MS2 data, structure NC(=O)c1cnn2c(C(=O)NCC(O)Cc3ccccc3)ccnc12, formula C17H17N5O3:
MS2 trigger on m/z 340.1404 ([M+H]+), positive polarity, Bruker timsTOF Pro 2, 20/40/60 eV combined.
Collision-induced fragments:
high: 146.036 [C7H4N3O+] 323.114 [C17H15N4O3+]. mid: 91.030 118.041 [C6H4N3+]. low: 119.025 185.046 [C9H5N4O+] 277.109 [C16H13N4O+].
CCS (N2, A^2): 182.3
